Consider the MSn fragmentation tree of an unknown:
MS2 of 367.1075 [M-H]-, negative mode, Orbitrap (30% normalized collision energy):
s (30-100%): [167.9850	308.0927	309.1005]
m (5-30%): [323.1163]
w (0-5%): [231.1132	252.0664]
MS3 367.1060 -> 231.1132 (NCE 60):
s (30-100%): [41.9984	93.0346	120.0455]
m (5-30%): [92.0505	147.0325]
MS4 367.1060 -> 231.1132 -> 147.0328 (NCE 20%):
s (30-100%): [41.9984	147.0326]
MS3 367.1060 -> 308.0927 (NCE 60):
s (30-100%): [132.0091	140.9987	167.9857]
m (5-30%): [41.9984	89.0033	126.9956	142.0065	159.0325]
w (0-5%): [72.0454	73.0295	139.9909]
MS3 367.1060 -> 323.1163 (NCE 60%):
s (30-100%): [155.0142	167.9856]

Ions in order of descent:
C17H20ClN2O5- -(C4H5ClO3)-> C13H15N2O2- -(C5H10N)-> C8H5NO2-
C17H20ClN2O5- -(C2H3O2)-> C15H17ClN2O3-
C17H20ClN2O5- -(CO2)-> C16H20ClN2O3-
Q: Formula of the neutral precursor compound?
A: C17H21ClN2O5
Q: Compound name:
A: 2-[2-chloro-4-(1-propanoylpiperidine-2-amido)phenoxy]acetic acid
Q: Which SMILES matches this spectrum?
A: CCC(=O)N1CCCCC1C(=O)Nc1ccc(OCC(=O)O)c(Cl)c1
